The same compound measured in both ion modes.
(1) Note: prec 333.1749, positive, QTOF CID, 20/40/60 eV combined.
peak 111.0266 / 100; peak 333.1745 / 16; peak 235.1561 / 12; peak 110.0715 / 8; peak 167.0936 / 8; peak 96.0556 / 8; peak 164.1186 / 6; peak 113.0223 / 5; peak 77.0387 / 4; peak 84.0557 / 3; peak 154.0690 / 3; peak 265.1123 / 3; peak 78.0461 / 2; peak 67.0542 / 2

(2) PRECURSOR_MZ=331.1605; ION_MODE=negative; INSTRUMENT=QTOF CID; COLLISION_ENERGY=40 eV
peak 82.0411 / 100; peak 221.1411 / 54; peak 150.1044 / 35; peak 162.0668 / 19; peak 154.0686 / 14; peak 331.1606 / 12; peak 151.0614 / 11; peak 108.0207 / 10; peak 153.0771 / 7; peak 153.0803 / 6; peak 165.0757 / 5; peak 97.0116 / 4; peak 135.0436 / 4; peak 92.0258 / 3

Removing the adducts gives 332.1676 from 333.1749 as [M+H]+; 332.1678 from 331.1605 as [M-H]-.
- What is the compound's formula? C17H24N4OS
- Assigned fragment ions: from the [M-H]- precursor, 221.1411 C11H17N4O-; 162.0668 C8H8N3O-; 154.0686 C8H12NS-; 150.1044 C8H12N3-; 82.0411 C3H4N3-
- Structure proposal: c1(CN(C)CC(=O)Nc2ccnn2C2CCCC2)sccc1C
